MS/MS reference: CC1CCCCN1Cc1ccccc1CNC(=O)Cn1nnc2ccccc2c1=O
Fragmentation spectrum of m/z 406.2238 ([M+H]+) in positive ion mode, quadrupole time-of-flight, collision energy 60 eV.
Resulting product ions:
LARGE (30-100%):
77.039 [C6H5+] 105.070 [C8H9+] 118.065 [C8H8N+] 120.081 [C8H10N+] 132.045 [C8H6NO+] 132.081 [C9H10N+] 146.060 [C9H8NO+]
MEDIUM (5-30%):
91.054 [C7H7+]
Ion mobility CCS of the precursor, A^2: 192.4
